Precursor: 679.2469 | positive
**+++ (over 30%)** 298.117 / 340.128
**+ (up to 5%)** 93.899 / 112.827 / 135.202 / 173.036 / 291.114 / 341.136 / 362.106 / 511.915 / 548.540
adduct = [2M+H]+
neutral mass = 339.1195
formula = C16H16F3N3O2
instrument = Bruker timsTOF Pro 2
collision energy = 40 eV
ccs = 226.5
